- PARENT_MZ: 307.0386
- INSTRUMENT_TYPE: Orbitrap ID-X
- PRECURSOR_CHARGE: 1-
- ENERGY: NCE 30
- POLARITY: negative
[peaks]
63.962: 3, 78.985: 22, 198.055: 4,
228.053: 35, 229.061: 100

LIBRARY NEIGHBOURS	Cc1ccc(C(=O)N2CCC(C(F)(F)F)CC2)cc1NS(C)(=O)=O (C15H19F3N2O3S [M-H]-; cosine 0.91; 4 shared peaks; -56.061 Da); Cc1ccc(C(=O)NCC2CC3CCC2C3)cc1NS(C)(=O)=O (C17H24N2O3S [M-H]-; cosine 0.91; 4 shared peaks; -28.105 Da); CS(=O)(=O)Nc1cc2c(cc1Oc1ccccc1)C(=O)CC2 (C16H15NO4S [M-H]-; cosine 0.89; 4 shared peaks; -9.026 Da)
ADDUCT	[M-H]-
FORMULA	C13H12N2O5S
FRAGMENTS	229.061 C12H9N2O3-, 228.053 C12H8N2O3-, 198.055 C12H8NO2-, 78.985 CH3O2S-, 63.962 O2S-
RDBE	9
CLASS	Benzene and substituted derivatives / Diphenylethers
SMILES	CS(=O)(=O)Nc1ccc([N+](=O)[O-])cc1Oc1ccccc1
NAME	nimesulide
